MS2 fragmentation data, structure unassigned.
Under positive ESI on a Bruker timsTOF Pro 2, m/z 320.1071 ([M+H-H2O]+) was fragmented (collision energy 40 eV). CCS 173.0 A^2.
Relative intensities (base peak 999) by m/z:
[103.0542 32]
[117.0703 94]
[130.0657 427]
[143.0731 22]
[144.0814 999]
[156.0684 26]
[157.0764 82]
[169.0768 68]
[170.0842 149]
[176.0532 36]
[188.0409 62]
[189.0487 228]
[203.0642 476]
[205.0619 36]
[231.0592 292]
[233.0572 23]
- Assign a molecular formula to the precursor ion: C15H18N3O3S+
- Key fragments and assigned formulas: 176.0532 C10H10NS+, 144.0814 C10H10N+, 130.0657 C9H8N+, 117.0703 C9H9+, 103.0542 C8H7+
- Identify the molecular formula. C15H19N3O4S
- What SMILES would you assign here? CCC(Cc1ccc(NS(=O)(=O)c2cnn(C)c2)cc1)C(=O)O
